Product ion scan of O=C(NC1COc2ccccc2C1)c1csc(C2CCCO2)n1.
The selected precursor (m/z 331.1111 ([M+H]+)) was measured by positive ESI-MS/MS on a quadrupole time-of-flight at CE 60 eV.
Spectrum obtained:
dominant (above 30% of base peak)	77.040,105.071
intermediate (5-30%)	71.050,79.055,103.055,107.050,111.986,133.065,136.023,182.028
minor (below 5%)	115.054,131.050,164.017
